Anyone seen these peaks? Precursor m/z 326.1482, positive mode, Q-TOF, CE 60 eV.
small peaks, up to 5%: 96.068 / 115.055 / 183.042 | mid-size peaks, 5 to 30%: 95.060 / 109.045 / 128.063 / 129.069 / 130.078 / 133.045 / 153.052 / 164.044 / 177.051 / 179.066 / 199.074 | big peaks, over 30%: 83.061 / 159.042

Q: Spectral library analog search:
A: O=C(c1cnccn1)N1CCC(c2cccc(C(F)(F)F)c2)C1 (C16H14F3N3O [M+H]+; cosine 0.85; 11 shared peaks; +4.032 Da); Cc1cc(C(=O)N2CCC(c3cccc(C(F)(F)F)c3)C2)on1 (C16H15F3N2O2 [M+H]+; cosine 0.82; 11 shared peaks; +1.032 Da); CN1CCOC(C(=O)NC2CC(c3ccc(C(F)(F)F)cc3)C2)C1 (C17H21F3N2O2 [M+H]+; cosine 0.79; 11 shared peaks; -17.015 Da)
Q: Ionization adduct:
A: [M+H]+
Q: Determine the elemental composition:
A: C16H18F3N3O
Q: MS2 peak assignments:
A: 177.051 C11H7F2+, 159.042 C8H6F3+, 83.061 C4H7N2+
Q: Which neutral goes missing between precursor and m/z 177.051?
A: C5H12FN3O
Q: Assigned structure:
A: Cn1cncc1CN1CC(O)CC1c1cccc(C(F)(F)F)c1
